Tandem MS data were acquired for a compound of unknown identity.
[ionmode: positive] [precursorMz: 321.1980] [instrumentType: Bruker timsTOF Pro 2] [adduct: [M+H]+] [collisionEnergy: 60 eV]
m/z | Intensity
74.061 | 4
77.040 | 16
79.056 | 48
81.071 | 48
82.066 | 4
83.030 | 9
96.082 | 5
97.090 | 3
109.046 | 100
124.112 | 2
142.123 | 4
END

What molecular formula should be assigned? C18H25FN2O2. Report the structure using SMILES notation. CC(CNC(=O)N1CCOCC2(CCC2)C1)c1ccc(F)cc1.
